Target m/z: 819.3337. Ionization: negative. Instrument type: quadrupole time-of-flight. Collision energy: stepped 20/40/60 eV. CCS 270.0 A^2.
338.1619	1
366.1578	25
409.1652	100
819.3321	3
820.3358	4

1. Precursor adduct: [2M-H]-
2. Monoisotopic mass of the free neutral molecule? 410.1703
3. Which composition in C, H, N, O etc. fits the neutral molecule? C20H22N6O4
4. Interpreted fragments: 366.1578 C19H20N5O3-
5. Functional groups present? amide; imide; urea; benzene ring; pyrazole
6. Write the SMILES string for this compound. CC1(c2cccc(C(=O)NCC3CCn4ncc(C(N)=O)c4C3)c2)NC(=O)NC1=O
